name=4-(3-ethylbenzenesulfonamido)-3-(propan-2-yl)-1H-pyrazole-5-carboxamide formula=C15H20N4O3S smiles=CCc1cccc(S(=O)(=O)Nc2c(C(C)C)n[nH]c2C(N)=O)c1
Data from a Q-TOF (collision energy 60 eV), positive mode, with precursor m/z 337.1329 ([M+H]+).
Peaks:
m/z 77.039 : 47 C6H5+ / 79.054 : 71 C6H7+ / 80.050 : 37 / 81.045 : 61 / 91.055 : 44 C7H7+ / 103.054 : 46 C8H7+ / 105.070 : 104 C8H9+ / 108.056 : 49 C5H6N3+ / 123.043 : 62 / 124.087 : 51 C6H10N3+ / 136.051 : 1000 C6H6N3O+ / 153.077 : 178 C6H9N4O+.
